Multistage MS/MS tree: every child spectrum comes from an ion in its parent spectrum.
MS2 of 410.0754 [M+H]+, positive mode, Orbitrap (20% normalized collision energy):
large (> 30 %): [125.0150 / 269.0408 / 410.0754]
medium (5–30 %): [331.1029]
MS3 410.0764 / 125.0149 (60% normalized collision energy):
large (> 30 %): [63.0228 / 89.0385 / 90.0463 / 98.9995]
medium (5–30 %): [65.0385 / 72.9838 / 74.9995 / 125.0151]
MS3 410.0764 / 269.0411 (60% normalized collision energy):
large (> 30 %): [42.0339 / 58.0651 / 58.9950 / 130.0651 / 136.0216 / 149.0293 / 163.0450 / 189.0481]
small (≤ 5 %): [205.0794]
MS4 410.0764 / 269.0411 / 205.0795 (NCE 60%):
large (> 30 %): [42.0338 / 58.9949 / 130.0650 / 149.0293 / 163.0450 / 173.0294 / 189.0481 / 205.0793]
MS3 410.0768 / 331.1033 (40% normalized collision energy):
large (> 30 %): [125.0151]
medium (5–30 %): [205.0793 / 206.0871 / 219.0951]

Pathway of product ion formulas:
C18H21ClN3O2S2+, minus C11H15N3O2S2 gives C7H6Cl+
C18H21ClN3O2S2+, minus C7H8ClN gives C11H13N2O2S2+, minus O2S gives C11H13N2S+
Question: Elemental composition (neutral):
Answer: C18H20ClN3O2S2
Question: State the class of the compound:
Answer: Halobenzenes
Question: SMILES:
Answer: Cc1[nH]nc(-c2c(C)sc(C)c2S(=O)(=O)NCc2ccc(Cl)cc2)c1C
Question: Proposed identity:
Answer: N-[(4-CHLOROPHENYL)METHYL]-4-(3,4-DIMETHYL-1H-PYRAZOL-5-YL)-2,5-DIMETHYLTHIOPHENE-3-SULFONAMIDE
